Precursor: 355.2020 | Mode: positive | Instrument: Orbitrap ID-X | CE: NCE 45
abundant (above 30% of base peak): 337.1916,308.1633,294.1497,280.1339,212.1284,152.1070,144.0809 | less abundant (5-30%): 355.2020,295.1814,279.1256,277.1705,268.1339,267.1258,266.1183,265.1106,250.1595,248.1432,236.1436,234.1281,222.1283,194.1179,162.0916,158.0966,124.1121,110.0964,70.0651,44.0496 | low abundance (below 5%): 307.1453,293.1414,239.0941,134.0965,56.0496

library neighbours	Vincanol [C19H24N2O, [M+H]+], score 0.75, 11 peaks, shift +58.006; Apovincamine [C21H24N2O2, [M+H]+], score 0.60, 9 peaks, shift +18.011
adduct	[M+H]+
neutral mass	354.1943
candidate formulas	C21H26N2O3 (+1.1 ppm), C18H27FN2O4 (-2.2 ppm), C11H24F2N8O3 (+2.2 ppm), C18H33ClF2S (-3.5 ppm); 21 CHNOPSFCl formulas within 5 ppm
formula	C21H26N2O3
fragments	337.1916 C21H25N2O2+, 295.1814 C19H23N2O+, 294.1497 C19H20NO2+, 280.1339 C18H18NO2+, 268.1339 C17H18NO2+, 212.1284 C11H18NO3+, 144.0809 C10H10N+, 70.0651 C4H8N+
neutral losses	H2O (water) to 337.1916
np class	Alkaloids > Tryptophan alkaloids > Aspidosperma-Iboga hybrid type (Vinca alkaloids)
smiles	CCC12CCCN3CCc4c(n(c5ccccc45)C(O)(C(=O)OC)C1)C32
name	vincamine
main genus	Vinca
